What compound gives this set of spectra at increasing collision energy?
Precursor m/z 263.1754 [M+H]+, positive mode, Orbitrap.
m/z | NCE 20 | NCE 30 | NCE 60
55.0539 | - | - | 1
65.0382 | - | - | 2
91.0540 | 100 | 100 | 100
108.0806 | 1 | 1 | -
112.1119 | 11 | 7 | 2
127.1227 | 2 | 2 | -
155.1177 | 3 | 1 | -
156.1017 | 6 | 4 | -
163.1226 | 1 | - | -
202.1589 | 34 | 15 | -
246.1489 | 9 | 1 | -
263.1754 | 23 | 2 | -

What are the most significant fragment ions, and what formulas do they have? 202.1589 C14H20N+; 112.1119 C7H14N+; 91.0540 C7H7+
Elemental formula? C15H22N2O2
Give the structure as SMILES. CC1(C)CC(N)CN(C(=O)OCc2ccccc2)C1
